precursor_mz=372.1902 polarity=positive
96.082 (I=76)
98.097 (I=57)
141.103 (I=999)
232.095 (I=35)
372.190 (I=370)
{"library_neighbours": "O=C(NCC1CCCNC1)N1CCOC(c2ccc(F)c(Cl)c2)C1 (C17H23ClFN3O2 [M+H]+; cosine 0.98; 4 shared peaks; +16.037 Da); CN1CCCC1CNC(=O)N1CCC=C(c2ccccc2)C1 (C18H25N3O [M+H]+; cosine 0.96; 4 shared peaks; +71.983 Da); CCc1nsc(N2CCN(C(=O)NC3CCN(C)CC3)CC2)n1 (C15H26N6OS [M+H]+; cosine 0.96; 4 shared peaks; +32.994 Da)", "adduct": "[M+H]+", "formula": "C18H24F3N3O2", "fragments": "232.095 C11H13F3NO+, 141.103 C7H13N2O+, 98.097 C6H12N+, 96.082 C6H10N+", "smiles": "O=C(NCC1CCCNC1)N1CCOC(c2ccc(C(F)(F)F)cc2)C1", "name": "N-[(piperidin-3-yl)methyl]-2-[4-(trifluoromethyl)phenyl]morpholine-4-carboxamide", "instrument": "Bruker timsTOF Pro 2", "collision_energy": "20/40/60 eV combined", "ccs": "173.8"}
